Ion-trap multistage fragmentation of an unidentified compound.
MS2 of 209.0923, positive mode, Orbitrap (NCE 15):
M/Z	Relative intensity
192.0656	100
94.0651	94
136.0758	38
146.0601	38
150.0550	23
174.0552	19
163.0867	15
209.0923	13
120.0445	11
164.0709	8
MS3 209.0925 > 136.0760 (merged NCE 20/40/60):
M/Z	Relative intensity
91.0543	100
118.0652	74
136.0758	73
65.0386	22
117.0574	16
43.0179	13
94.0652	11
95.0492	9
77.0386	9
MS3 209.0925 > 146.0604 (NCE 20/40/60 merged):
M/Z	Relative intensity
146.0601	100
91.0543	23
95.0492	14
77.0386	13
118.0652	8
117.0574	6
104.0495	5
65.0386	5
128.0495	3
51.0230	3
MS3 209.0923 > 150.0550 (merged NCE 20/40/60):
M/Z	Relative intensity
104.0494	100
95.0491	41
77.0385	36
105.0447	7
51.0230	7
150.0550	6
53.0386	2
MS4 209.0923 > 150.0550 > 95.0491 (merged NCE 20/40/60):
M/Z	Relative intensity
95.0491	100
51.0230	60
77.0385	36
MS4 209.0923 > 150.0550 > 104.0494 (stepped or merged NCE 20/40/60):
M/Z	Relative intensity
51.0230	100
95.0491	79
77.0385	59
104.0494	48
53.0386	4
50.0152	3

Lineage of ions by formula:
C10H13N2O3+ -(C2H3NO2)-> C8H10NO+
C10H13N2O3+ -(CH5NO2)-> C9H8NO+
C10H13N2O3+ -(C2H5NO)-> C8H8NO2+ -(C2HNO)-> C6H7O+
C10H13N2O3+ -(C2H5NO)-> C8H8NO2+ -(CH2O2)-> C7H6N+
What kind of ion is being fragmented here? [M+H]+
What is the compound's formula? C10H12N2O3
Natural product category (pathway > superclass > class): Amino acids and Peptides / Small peptides / Aminoacids
Elucidated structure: C(=O)(CC(N)C(=O)O)c1ccccc1N
What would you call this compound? kynurenine
It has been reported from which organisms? Homo sapiens
